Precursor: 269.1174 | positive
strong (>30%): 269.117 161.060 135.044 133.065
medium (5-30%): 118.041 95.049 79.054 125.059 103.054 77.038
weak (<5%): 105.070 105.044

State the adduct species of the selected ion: [M+H]+
Give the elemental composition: C17H16O3
Peak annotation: 161.060 C10H9O2+, 135.044 C8H7O2+, 133.065 C9H9O+
Assigned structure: COc1ccc(C=CC(=O)c2ccc(OC)cc2)cc1
Title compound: 4,4'-Dimethoxychalcone
Which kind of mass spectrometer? Orbitrap ID-X
Energy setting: merged NCE 20/30/60
